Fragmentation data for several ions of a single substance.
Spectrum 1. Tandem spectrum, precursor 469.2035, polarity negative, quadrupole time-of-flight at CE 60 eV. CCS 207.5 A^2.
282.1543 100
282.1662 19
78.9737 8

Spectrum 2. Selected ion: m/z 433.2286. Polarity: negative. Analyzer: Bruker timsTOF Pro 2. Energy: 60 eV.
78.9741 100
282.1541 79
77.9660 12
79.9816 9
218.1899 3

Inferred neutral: 434.2341 from 469.2035 as [M+Cl]-, 434.2359 from 433.2286 as [M-H]-
What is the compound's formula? C22H34N4O3S
Peak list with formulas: from the [M+Cl]- precursor, 282.1543 C15H24NO2S-, 78.9737 HNO2S-
Putative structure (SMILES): CC(C)c1cc(C(C)C)c(S(=O)(=O)NCc2nnc(C3CCOC3)[nH]2)c(C(C)C)c1
